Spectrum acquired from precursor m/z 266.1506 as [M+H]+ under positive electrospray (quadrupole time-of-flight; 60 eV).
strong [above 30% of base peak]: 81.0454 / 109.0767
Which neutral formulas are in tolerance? C13H19N3O3 (+2.6 ppm), C11H21F2N3S (+3.4 ppm), C11H24NO4P (-3.7 ppm); 10 CHNOPSFCl formulas within 10 ppm. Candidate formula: C13H19N3O3. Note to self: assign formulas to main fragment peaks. 109.0767 C6H9N2+, 81.0454 C4H5N2+. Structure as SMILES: CCn1ccc(CC(=O)N(CC(=O)O)C2CCC2)n1.
